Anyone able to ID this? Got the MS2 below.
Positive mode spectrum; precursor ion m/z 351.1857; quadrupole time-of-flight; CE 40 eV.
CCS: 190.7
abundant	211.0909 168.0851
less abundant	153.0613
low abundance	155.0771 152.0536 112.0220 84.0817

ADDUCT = [M+H]+
FORMULA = C17H26N4O2S
SMILES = CC(C)(C)c1csc(CCNC(=O)N2CC(=O)N(CC3CC3)C2)n1
NAME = N-[2-(4-tert-butyl-1,3-thiazol-2-yl)ethyl]-3-(cyclopropylmethyl)-4-oxoimidazolidine-1-carboxamide
